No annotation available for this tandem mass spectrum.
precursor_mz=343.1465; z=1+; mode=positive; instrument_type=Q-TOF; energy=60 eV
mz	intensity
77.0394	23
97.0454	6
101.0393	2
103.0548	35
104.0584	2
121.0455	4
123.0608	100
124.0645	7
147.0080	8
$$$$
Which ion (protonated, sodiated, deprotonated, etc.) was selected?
[M+H]+
What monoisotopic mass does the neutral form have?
342.1380
Parent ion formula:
C19H20FN2O3+
Label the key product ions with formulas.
147.0080 C8H3O3+, 123.0608 C8H8F+, 121.0455 C8H6F+, 97.0454 C6H6F+
Give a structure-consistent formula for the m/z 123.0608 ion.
C8H8F+
Single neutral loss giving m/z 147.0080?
C11H17FN2
Which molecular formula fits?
C19H19FN2O3
Equivalents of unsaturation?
11
Detected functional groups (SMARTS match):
amide, lactam, benzene ring, aryl fluoride
What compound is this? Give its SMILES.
Cc1cc(F)ccc1CN(C)C(=O)c1ccc2c(c1)C(=O)NCCO2
What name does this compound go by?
N-[(4-fluoro-2-methylphenyl)methyl]-N-methyl-5-oxo-2,3,4,5-tetrahydro-1,4-benzoxazepine-7-carboxamide
